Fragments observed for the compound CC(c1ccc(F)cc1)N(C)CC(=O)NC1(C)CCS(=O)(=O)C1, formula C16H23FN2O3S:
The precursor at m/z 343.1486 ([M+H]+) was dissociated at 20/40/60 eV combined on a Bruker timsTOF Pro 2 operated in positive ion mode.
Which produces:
343.1484 | 4 C16H24FN2O3S+
223.0933 | 3
221.0962 | 55
150.0587 | 4 C5H12NO2S+
123.0610 | 100 C8H8F+
103.0546 | 46 C8H7+
77.0390 | 11 C6H5+
CCS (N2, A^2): 177.7
